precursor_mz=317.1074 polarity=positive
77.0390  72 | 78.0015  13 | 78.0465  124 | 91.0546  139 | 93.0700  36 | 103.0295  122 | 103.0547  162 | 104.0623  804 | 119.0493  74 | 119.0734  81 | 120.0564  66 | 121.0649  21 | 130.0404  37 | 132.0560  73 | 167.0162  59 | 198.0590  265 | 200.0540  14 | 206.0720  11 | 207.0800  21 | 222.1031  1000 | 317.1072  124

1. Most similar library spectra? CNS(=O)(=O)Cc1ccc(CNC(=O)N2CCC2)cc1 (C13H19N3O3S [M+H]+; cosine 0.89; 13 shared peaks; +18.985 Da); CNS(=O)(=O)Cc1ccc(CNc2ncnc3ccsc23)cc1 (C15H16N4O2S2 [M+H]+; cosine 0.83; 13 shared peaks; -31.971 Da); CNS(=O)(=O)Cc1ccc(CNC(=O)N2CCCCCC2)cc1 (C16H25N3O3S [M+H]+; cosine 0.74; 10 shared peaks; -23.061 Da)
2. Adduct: [M+H]+
3. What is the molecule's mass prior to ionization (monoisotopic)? 316.0994
4. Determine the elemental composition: C15H16N4O2S
5. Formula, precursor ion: C15H17N4O2S+
6. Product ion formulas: 222.1031 C14H12N3+, 198.0590 C9H12NO2S+, 104.0623 C8H8+
7. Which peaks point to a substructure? 91.0546 = benzyl/tropylium, 77.0390 = phenyl
8. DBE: 10
9. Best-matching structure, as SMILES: CNS(=O)(=O)Cc1ccc(CNc2ccc(C#N)cn2)cc1
10. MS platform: Bruker timsTOF Pro 2
11. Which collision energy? stepped 20/40/60 eV
12. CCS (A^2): 170.6
